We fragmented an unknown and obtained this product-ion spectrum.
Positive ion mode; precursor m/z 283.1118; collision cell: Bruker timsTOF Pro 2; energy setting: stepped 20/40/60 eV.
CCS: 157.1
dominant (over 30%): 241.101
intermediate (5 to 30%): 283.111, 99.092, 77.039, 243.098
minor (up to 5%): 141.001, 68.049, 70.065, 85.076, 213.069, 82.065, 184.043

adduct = [M+H]+
formula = C13H18N2O3S
smiles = CC(=O)N1CCCN(S(=O)(=O)c2ccccc2)CC1
